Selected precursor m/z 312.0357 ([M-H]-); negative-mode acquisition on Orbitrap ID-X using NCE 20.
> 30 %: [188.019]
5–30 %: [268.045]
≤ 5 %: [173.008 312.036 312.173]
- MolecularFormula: C13H12FNO5S
- Please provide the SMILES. Cc1cc(F)ccc1S(=O)(=O)NCc1ccc(C(=O)O)o1
